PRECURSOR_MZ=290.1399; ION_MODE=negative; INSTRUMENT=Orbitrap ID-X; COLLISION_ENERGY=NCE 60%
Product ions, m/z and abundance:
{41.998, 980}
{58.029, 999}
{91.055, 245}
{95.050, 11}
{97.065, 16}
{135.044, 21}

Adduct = [M-H]-
Formula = C16H21NO4
Smiles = c1c(CCNC(=O)CC2CCCCO2)cccc1C(=O)O
